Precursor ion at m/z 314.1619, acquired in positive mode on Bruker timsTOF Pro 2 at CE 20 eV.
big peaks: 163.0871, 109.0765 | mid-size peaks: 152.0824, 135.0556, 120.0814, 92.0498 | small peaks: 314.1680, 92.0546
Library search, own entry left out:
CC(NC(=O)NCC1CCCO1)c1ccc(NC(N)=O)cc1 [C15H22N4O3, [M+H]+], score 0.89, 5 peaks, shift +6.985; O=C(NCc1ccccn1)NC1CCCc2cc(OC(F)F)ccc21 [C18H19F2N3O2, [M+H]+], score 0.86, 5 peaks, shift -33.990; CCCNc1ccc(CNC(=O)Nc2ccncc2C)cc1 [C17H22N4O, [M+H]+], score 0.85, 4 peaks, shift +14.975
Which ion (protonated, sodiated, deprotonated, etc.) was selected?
[M+H]+
Possible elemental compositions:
C10H25Cl2N7 (-0.7 ppm), C16H19N5O2 (+2.4 ppm), C15H23NO6 (+6.7 ppm), C11H17F2N9 (-9.2 ppm); 28 CHNOPSFCl formulas within 10 ppm
From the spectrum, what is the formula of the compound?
C16H19N5O2
Label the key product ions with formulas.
163.0871 C9H11N2O+; 152.0824 C7H10N3O+; 135.0556 C7H7N2O+; 120.0814 C8H10N+; 109.0765 C6H9N2+
Moieties:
urea, benzene ring, pyridine
Structure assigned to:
1-{1-[4-(carbamoylamino)phenyl]ethyl}-3-[(pyridin-2-yl)methyl]urea
Candidate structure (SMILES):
CC(NC(=O)NCc1ccccn1)c1ccc(NC(N)=O)cc1
